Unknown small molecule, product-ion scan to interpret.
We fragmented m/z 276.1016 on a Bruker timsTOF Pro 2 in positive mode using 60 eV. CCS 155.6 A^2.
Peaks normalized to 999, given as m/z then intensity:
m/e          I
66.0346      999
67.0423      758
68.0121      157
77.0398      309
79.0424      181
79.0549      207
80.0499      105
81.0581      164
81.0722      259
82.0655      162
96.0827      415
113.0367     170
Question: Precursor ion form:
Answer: [M+H]+
Question: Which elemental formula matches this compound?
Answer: C10H17N3O4S
Question: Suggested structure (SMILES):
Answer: CCC1(CNS(=O)(=O)c2c(N)noc2C)COC1
